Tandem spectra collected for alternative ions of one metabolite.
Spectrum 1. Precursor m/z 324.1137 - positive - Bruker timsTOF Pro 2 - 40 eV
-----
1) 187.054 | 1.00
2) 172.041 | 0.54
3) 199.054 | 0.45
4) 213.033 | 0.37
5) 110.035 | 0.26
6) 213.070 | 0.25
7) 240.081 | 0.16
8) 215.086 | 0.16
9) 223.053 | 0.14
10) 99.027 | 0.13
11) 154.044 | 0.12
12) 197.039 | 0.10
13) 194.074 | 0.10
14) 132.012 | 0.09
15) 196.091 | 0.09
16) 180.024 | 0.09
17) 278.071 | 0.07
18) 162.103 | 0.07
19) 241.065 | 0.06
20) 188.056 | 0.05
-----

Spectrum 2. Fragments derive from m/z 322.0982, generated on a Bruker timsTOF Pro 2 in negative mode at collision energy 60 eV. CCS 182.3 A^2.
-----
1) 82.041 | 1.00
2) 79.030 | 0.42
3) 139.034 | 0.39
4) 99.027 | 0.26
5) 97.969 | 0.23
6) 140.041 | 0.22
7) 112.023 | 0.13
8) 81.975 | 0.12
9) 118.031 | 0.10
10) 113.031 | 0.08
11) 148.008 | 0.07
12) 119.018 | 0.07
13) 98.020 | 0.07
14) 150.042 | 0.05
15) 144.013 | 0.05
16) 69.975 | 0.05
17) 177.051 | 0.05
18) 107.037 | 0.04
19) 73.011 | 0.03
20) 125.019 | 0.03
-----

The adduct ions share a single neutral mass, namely 323.1064 from 324.1137 as [M+H]+, 323.1055 from 322.0982 as [M-H]-.
{"formula": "C13H17N5O3S", "fragments": "from the [M-H]- precursor, 140.041 C6H8N2S-; 139.034 C6H7N2S-; 113.031 C5H7NS-; 112.023 C5H6NS-; 82.041 C3H4N3-", "smiles": "c1(NC(=O)c2n[nH]nc2C)nc(C(C)C)c(C(=O)OCC)s1", "name": "ethyl 2-(5-methyl-2H-1,2,3-triazole-4-amido)-4-(propan-2-yl)-1,3-thiazole-5-carboxylate"}
